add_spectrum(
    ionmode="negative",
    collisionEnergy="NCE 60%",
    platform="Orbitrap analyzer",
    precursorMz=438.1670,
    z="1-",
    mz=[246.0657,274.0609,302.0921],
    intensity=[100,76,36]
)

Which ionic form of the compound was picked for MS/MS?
[M+HCOO]-
Formulas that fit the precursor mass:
C22H23N3O4 (-0.2 ppm), C16H28ClF4NO3 (-1.5 ppm), C19H24FN3O5 (-3.1 ppm), C15H25F6N3S (+3.7 ppm); 48 CHNOPSFCl formulas within 5 ppm
Which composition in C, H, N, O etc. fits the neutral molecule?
C22H23N3O4
What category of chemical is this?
Diazanaphthalenes / Benzodiazines
Name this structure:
Erlotinib
Identify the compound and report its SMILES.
c1(C#C)cccc(Nc2ncnc3cc(OCCOC)c(OCCOC)cc23)c1
